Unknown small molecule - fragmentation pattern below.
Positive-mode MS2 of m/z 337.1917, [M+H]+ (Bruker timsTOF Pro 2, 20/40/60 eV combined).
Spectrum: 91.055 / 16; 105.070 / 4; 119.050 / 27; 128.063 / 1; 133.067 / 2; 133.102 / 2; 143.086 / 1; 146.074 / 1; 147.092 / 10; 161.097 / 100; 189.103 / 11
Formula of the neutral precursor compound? C21H24N2O2
Compound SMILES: CC(=O)N1CCc2cc(NCc3cccc4c3OC(C)(C)C4)ccc21
